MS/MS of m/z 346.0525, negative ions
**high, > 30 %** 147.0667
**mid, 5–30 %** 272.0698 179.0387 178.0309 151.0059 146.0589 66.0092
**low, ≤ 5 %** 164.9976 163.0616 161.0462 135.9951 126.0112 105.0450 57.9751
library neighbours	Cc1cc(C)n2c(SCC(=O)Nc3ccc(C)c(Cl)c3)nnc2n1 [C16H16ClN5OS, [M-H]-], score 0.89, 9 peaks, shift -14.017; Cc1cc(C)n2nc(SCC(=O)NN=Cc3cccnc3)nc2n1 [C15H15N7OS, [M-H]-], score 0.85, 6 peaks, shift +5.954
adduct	[M-H]-
formula	C15H14ClN5OS
fragments	147.0667 C7H7N4-; 146.0589 C7H6N4-
groups	amide; thioether; benzene ring; pyrimidine; aryl chloride
smiles	Cc1cc(C)n2nc(SCC(=O)Nc3ccc(Cl)cc3)nc2n1
instrument	Orbitrap ID-X
collision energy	NCE 60
